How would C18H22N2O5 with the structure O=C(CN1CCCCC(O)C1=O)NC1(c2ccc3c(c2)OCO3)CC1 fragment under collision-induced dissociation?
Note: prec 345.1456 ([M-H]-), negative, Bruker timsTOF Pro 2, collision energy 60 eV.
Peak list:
91.018  100%; 93.035  17%; 98.062  18%; 101.040  11%; 118.029  34%; 121.031  10%; 128.072  22%; 130.042  30%; 131.049  23%; 144.047  7%; 146.061  31%; 147.031  16%; 156.045  35%; 160.040  37%; 160.046  20%; 174.057  24%
Ion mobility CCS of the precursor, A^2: 183.4
